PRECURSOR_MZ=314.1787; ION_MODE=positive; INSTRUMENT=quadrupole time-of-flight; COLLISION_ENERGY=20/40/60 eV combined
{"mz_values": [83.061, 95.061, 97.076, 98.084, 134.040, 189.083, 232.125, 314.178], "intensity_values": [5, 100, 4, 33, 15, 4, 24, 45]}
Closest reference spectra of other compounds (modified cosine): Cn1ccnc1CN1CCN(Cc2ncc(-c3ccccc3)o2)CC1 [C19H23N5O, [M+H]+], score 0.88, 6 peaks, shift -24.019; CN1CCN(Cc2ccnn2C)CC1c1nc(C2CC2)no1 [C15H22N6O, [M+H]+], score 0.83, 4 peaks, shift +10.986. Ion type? [M+H]+. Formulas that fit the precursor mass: C16H27NO3S (+0.8 ppm), C17H20FN5 (+3.7 ppm), C12H26F2N3O2P (-5.3 ppm), C12H27NO8 (-7.2 ppm), C16H24FNO4 (+7.9 ppm); 23 CHNOPSFCl formulas within 10 ppm. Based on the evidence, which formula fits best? C17H20FN5. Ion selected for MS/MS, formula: C17H21FN5+. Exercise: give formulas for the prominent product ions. 232.125 C13H15FN3+, 98.084 C5H10N2+, 95.061 C5H7N2+. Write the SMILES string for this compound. Cn1ccnc1CN1CCN(Cc2ccc(F)cc2C#N)CC1.
